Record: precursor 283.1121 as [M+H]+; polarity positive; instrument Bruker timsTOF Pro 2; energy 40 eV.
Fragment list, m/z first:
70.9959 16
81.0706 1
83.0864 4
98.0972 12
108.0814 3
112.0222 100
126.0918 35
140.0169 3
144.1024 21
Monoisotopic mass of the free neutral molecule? 282.1038
Parent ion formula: C13H19N2O3S+
Assigned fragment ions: 144.1024 C7H14NO2+, 126.0918 C7H12NO+, 112.0222 C5H6NS+
Identify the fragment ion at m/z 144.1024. C7H14NO2+
Interpret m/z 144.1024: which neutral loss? C6H5NOS
Best-fit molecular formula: C13H18N2O3S
Degrees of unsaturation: 6
What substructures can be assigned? carboxylic acid; amide; piperidine; thiazole
Molecular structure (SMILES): Cc1nc(CC(=O)N2CCC(C(=O)O)CC2C)cs1
Chemical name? rac-(2R,4R)-2-methyl-1-[2-(2-methyl-1,3-thiazol-4-yl)acetyl]piperidine-4-carboxylic acid
